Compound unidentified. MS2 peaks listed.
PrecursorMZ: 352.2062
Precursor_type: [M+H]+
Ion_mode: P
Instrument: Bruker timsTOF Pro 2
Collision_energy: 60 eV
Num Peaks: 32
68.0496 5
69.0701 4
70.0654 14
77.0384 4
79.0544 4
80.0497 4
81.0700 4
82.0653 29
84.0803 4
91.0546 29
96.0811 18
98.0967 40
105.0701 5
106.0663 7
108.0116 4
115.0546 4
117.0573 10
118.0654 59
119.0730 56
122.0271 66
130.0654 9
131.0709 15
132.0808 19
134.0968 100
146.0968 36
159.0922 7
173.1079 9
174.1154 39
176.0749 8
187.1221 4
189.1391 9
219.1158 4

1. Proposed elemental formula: C18H29N3O2S
2. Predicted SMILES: c1cccc(C)c1N1CCN(CC2CCCN(S(C)(=O)=O)C2)CC1
